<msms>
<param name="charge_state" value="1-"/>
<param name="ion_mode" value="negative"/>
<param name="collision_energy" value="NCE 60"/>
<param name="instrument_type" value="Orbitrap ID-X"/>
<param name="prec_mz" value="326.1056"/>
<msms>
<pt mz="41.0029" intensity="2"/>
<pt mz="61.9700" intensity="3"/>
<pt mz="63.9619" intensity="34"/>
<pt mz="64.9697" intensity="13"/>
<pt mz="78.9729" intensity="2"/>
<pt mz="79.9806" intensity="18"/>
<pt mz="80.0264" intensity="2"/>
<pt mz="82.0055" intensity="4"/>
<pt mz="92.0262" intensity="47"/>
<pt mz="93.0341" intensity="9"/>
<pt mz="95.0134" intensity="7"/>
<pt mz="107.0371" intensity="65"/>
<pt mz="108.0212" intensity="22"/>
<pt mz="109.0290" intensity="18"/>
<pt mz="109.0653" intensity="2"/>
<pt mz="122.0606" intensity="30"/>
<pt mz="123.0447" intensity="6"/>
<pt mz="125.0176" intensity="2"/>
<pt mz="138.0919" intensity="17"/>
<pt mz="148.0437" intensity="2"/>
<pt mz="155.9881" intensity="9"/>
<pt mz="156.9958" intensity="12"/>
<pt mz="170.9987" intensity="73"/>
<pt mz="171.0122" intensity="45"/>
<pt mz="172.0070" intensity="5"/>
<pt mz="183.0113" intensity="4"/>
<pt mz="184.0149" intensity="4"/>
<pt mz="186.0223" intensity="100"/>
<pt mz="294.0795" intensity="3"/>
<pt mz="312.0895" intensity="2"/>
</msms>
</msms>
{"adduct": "[M-H]-", "formula": "C15H21NO5S", "smiles": "COc1cccc(S(=O)(=O)N2CCC(CCC(=O)O)CC2)c1"}
